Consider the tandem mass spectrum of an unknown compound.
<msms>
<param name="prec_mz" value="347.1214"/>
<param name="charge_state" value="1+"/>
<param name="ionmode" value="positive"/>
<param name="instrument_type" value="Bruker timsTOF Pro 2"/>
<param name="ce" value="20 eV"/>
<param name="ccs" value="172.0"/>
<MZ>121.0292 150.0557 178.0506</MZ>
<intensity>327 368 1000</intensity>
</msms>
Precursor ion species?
[M+H]+
Formula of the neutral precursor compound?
C18H16F2N2O3
Resolved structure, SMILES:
NC(=O)COc1ccccc1C(=O)N1CCCc2c(F)ccc(F)c21
